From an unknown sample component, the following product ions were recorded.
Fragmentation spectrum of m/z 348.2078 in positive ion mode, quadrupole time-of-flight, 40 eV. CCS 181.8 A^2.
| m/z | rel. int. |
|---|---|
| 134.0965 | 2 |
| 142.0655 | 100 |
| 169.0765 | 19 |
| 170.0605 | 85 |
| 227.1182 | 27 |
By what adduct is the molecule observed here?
[M+H]+
Empirical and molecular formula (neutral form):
C22H25N3O
Compound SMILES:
CCN(CCCNC(=O)Cc1cccc2cccnc12)c1ccccc1
Identify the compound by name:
N-{3-[ethyl(phenyl)amino]propyl}-2-(quinolin-8-yl)acetamide
